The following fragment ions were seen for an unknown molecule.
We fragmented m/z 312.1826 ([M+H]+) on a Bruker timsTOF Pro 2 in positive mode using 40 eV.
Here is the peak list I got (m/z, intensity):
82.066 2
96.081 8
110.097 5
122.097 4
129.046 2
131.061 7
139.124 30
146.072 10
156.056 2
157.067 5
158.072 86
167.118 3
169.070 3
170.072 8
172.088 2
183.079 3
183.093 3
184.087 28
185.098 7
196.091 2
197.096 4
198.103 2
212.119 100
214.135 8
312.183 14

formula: C17H21N5O
groups: lactam, secondary amine, pyridine, piperidine, piperazine
smiles: c1cncc2c(N3CCCC(N4CCNCC4=O)C3)ccnc12
